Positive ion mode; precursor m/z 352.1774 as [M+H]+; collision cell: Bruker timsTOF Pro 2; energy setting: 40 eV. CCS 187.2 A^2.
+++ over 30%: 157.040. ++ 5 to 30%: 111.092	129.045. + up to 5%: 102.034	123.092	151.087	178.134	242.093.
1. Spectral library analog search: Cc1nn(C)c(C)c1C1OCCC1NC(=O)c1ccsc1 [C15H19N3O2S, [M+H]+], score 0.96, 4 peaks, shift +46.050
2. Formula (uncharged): C19H21N5O2
3. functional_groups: amide; benzene ring; pyrazole
4. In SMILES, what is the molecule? Cc1nn(C)c(C)c1C1OCCC1NC(=O)c1ccc2nccnc2c1
